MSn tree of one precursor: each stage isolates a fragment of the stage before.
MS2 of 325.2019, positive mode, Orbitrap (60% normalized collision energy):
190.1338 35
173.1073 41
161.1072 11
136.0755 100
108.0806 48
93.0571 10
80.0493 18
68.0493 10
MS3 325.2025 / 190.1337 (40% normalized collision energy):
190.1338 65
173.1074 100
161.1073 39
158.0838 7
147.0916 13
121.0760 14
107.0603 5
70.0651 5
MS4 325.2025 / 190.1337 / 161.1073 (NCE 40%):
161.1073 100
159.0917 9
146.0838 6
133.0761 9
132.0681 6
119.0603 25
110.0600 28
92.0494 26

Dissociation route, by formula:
C19H25N4O+, minus C8H9NO gives C11H16N3+, minus CH3N gives C10H13N2+
adduct	[M+H]+
formula	C19H24N4O
smiles	CC(C)c1[nH]ccc1C(=O)N1Cc2ncccc2N2CCCC2C1
